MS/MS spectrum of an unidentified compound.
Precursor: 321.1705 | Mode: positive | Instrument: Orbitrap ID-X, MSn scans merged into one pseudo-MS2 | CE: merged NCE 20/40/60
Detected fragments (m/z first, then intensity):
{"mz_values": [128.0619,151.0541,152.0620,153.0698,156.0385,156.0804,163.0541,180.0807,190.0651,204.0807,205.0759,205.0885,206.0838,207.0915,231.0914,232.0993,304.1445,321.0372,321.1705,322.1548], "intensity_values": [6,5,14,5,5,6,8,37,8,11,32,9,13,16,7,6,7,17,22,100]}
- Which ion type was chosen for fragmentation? [M+H]+
- Which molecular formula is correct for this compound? C19H20N4O
- Structure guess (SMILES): NC(=O)c1cccc2cn(-c3ccc(C4CCCNC4)cc3)nc12
- What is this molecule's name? Niraparib
